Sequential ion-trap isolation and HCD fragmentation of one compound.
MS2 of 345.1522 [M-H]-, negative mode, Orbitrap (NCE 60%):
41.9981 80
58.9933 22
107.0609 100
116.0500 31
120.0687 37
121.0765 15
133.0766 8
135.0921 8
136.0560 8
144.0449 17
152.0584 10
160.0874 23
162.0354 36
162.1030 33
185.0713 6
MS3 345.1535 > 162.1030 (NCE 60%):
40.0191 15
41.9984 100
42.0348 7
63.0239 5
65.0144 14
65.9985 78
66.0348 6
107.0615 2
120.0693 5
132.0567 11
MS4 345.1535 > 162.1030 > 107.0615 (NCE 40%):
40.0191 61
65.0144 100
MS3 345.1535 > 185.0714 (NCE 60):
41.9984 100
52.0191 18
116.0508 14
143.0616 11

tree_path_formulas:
C18H19F2N4O- -(C9H7F2NO)-> C9H12N3- -(C3H5N)-> C6H7N2-
C18H19F2N4O- -(C7H10F2N2)-> C11H9N2O-
{"formula": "C18H20F2N4O", "smiles": "c12cc(C3CC3)nn1CCN(C(=O)NC(c1ccccc1)C(F)F)C2"}
